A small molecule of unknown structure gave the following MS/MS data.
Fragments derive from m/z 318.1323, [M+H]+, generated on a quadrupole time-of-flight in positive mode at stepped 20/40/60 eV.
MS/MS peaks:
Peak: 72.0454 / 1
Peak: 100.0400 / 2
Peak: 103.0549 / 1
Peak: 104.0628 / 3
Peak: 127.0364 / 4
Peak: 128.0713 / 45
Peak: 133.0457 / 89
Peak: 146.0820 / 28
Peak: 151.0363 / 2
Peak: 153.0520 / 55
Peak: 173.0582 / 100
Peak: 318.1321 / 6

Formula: C15H18F3NO3
Smiles: CCN(C(=O)C(C)C(=O)O)C(C)c1cccc(C(F)(F)F)c1
